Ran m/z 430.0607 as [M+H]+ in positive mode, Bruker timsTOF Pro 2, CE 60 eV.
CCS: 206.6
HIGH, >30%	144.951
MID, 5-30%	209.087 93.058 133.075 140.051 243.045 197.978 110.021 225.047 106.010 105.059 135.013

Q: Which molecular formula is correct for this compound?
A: C18H15ClF3N3O2S
Q: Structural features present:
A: amide, aniline nitrogen, benzene ring, thiophene, trifluoromethyl, aryl chloride
Q: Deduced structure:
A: Cc1ccc(C(=O)NCC(F)(F)F)cc1NCc1cnoc1-c1ccc(Cl)s1
